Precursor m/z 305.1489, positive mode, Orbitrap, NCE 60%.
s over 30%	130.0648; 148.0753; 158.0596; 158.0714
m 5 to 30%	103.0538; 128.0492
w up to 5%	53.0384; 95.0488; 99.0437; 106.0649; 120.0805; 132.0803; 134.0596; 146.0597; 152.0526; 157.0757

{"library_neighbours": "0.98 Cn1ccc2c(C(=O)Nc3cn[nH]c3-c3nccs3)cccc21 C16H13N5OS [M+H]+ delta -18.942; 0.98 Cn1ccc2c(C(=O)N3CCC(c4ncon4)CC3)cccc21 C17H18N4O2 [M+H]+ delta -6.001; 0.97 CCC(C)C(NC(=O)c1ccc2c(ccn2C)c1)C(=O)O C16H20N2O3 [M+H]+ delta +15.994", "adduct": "[M+H]+", "formula": "C16H20N2O4", "fragments": "158.0596 C10H8NO+; 130.0648 C9H8N+; 128.0492 C9H6N+", "rdbe": "8", "smiles": "COCC(C)(CC(=O)O)NC(=O)c1cccc2c1ccn2C"}
